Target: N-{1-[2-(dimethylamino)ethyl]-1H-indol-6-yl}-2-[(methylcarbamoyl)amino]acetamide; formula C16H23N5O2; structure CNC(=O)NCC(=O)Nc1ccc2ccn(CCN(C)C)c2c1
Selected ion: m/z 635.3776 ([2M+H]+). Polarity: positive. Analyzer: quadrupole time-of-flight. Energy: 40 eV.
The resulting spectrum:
204.1500	40	C12H18N3+
261.1712	69	C14H21N4O+
287.1497	21	C15H19N4O2+
318.1931	100	C16H24N5O2+
CCS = 236.8
